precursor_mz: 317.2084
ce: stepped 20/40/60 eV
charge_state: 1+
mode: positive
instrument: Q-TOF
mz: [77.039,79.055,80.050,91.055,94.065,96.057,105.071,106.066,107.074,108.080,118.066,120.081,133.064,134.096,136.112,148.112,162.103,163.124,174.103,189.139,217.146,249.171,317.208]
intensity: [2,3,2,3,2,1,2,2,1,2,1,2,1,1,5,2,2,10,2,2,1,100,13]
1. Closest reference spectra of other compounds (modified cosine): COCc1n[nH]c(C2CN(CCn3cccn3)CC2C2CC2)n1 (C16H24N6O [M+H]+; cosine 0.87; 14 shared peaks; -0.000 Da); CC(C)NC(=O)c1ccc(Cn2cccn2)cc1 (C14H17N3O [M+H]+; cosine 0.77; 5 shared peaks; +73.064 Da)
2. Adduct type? [M+H]+
3. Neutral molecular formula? C16H24N6O
4. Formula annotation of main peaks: 249.171 C13H21N4O+; 163.124 C10H15N2+; 136.112 C9H14N+; 79.055 C6H7+
5. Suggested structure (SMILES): c1(COC)n[nH]c(C2CN(CCn3ccnc3)CC2C2CC2)n1
